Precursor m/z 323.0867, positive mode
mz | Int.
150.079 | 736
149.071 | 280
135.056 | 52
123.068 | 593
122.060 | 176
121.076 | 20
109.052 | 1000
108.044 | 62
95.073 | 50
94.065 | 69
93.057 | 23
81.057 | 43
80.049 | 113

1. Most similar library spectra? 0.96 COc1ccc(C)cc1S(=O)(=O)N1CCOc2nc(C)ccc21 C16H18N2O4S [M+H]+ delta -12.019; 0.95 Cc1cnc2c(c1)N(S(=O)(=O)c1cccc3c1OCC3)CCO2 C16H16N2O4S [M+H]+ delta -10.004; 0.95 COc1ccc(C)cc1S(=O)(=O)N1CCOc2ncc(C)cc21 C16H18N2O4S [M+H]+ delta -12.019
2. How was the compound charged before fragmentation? [M+H]+
3. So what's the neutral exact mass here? 322.0787
4. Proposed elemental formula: C15H15FN2O3S
5. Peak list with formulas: 150.079 C8H10N2O+, 149.071 C8H9N2O+, 123.068 C7H9NO+, 122.060 C7H8NO+, 109.052 C6H7NO+
6. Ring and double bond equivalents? 9
7. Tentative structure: Cc1ccc(F)c(S(=O)(=O)N2CCOc3nc(C)ccc32)c1
8. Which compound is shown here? 1-(2-fluoro-5-methylbenzenesulfonyl)-6-methyl-1H,2H,3H-pyrido[2,3-b][1,4]oxazine
9. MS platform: Bruker timsTOF Pro 2
10. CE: 40 eV
11. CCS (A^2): 167.9
